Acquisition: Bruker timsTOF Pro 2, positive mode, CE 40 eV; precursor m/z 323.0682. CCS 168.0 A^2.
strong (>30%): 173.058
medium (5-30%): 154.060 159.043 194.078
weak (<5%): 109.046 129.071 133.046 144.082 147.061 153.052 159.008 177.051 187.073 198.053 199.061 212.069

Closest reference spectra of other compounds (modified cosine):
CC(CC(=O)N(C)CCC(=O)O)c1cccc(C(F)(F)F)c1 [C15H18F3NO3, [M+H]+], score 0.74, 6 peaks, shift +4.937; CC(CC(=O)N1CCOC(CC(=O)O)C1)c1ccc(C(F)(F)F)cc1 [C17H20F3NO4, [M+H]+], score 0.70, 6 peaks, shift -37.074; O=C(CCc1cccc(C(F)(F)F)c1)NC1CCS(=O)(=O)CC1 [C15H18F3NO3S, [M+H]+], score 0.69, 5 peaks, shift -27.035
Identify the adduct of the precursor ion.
[M+H]+
Candidate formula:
C12H13F3N2O3S
PRECURSOR_FORMULA:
C12H14F3N2O3S+
Fragment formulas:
159.043 C8H6F3+
Molecular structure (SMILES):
c1cc(C(F)(F)F)cc(C)c1S(=O)(=O)NC1(C(N)=O)CC1
